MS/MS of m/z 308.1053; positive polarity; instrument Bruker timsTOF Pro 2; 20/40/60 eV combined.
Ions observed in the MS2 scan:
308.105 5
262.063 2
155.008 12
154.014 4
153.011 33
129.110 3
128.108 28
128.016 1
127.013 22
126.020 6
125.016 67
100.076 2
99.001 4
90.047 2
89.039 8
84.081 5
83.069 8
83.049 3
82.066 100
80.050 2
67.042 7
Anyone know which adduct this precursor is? [M+H-H2O]+
Exact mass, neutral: 325.1081
Molecular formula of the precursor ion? C16H19ClNO3+
Assign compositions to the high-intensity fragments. 153.011 C8H6ClO+, 125.016 C7H6Cl+, 82.066 C5H8N+
Formula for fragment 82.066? C5H8N+
Loss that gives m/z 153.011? C8H13NO2
Telltale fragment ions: 125.016 = chlorobenzyl
What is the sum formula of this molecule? C16H20ClNO4
Double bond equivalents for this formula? 7
Contained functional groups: amide, alcohol, benzene ring, aryl chloride
Inferred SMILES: CCOC1CC(O)(CNC(=O)C2COc3ccc(Cl)cc32)C1
